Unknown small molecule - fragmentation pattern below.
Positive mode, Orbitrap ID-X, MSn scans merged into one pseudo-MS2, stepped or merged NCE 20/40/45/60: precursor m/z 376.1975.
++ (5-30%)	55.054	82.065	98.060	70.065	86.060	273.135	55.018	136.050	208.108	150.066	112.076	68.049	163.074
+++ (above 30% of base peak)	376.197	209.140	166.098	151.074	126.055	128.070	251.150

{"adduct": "[M+H]+", "formula": "C18H25N5O4", "smiles": "COc1ccc(NC(=O)C2CCNC(=O)C2)c(N2CCN(C(C)=O)CC2)n1"}
